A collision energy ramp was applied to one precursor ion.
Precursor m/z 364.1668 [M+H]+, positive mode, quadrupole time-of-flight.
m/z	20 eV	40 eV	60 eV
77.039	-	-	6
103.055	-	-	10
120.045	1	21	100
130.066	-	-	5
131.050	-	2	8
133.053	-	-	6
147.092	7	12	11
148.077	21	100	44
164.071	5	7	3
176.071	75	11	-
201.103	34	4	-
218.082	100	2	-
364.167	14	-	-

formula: C21H21N3O3
smiles: c1cc(-c2noc(CCN3C(=O)C(C)Oc4ccccc43)n2)ccc1CC
